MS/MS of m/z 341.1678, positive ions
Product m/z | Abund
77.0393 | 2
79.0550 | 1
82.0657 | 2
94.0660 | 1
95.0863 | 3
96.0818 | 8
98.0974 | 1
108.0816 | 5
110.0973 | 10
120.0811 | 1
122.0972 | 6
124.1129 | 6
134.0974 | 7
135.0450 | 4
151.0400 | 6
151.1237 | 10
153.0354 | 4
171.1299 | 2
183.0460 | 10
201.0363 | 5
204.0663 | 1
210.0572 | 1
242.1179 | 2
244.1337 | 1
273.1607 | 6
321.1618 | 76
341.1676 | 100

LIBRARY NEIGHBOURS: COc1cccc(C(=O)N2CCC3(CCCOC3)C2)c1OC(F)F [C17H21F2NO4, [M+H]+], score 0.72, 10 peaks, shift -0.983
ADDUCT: [M+H]+
FORMULA: C17H22F2N2O3
FRAGMENTS: 321.1618 C17H22FN2O3+, 183.0460 C9H8FO3+, 151.0400 C8H7O3+, 110.0973 C7H12N+, 96.0818 C6H10N+
SMILES: COc1ccc(C(=O)N2CCC3(CCCNC3)C2)c(OC(F)F)c1
NAME: 2-[2-(difluoromethoxy)-4-methoxybenzoyl]-2,7-diazaspiro[4.5]decane
INSTRUMENT: Bruker timsTOF Pro 2
COLLISION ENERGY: stepped 20/40/60 eV
CCS: 173.9
